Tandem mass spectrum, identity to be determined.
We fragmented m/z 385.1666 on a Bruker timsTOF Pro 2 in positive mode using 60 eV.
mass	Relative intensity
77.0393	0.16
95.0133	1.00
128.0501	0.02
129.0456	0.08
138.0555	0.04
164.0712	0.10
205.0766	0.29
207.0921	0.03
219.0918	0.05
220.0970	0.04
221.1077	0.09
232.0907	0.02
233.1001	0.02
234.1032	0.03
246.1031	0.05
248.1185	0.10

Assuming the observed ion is [M+H]+, M is 385.1666 - 1.0073 = 384.1593 Da.
Accurate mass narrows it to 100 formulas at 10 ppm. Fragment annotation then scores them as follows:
C20H21FN4O3 -1.2 ppm, 100%
C23H20N4O2 +1.8 ppm, 99%
C13H18F2N10O2 +2.9 ppm, 100%
Fragment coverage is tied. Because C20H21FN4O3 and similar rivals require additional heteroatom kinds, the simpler C23H20N4O2 is chosen (+1.8 ppm; RDBE 16).
Peak-by-peak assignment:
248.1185 C16H14N3+, loss of C7H7NO2
219.0918 C15H11N2+, loss of C8H10N2O2
205.0766 C14H9N2+, loss of C9H12N2O2
164.0712 C9H10NO2+, loss of C14H11N3
129.0456 C8H5N2+, loss of C15H16N2O2
95.0133 C5H3O2+, loss of C18H18N4
77.0393 C6H5+, loss of C17H16N4O2; phenyl
Explained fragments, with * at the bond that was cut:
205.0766 *c1nnc(-c2ccccc2)c2ccccc12
164.0712 *CCN(CC*)C(=O)c1ccco1
129.0456 *c1nnc(*)c2ccccc12
95.0133 *C(=O)c1ccco1
What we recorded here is 1-[4-(furan-2-carbonyl)piperazin-1-yl]-4-phenylphthalazine, with formula C23H20N4O2 and SMILES O=C(c1ccco1)N1CCN(c2nnc(-c3ccccc3)c3ccccc23)CC1.
